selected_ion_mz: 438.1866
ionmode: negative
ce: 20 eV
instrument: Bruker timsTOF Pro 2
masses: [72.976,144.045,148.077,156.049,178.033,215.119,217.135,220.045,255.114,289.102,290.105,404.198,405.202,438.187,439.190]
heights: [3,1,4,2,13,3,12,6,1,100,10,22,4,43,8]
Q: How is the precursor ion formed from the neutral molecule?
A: [M-H]-
Q: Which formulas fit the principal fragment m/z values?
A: 220.045 C11H10NO2S-, 217.135 C13H17N2O-, 178.033 C9H8NOS-
Q: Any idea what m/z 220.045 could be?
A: C11H10NO2S-
Q: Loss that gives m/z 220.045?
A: C13H18N2O
Q: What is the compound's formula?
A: C24H29N3O3S
Q: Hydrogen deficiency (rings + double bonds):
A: 12
Q: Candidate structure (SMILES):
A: S(CC(=O)Nc1ccc(C)cc1)CC(=O)N1CCC(C(=O)NCc2ccccc2)CC1
